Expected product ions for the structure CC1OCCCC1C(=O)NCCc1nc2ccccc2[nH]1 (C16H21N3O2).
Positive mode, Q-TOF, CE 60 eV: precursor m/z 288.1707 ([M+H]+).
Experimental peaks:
major (>30%): 92.050,145.077. moderate (5-30%): 119.061,132.069,133.077. minor (<5%): 65.040,131.061.
